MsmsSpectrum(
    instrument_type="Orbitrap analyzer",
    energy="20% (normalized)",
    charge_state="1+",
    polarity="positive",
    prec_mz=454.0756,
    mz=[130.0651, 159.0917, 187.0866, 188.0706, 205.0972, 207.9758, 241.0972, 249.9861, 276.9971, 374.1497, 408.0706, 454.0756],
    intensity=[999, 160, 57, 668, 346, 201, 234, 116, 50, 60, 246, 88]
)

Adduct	[M+H]+
Formula	C22H20BrN3O3
Smiles	O=C(CCn1ccc2c(Br)cccc21)NC(Cc1c[nH]c2ccccc12)C(=O)O
